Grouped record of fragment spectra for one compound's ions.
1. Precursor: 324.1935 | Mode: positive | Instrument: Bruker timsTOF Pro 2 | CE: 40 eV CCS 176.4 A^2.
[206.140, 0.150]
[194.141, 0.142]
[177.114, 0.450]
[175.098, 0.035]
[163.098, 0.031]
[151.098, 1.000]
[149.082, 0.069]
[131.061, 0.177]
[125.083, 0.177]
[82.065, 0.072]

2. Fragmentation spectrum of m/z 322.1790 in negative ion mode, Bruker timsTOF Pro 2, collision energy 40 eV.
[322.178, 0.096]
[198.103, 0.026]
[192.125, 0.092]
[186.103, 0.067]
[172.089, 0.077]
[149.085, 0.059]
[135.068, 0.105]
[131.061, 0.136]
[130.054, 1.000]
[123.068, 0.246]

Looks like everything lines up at 323.1862 from 324.1935 as [M+H]+, 323.1863 from 322.1790 as [M-H]- neutral.
{"formula": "C17H21N7", "fragments": "from the [M+H]+ precursor, 206.140 C10H16N5+; 177.114 C9H13N4+; 151.098 C7H11N4+; 131.061 C8H7N2+; 125.083 C5H9N4+", "smiles": "CNc1cc(N2CCN(Cc3nc4ccccc4[nH]3)CC2)ncn1"}
